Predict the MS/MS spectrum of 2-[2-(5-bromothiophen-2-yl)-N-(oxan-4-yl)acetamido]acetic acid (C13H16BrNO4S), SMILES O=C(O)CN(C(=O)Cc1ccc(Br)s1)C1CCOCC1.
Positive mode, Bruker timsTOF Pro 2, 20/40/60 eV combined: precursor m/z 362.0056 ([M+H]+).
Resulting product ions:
289.9419 6
177.0318 3
176.9204 81
174.9260 9
174.9205 63 C5H4BrS+
173.0570 5
160.0984 100 C7H14NO3+
125.0300 5
114.0926 12 C6H12NO+
96.0027 8 C5H4S+
88.0392 14 C3H6NO2+
85.0637 16 C5H9O+
67.0539 12 C5H7+
CCS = 174.2
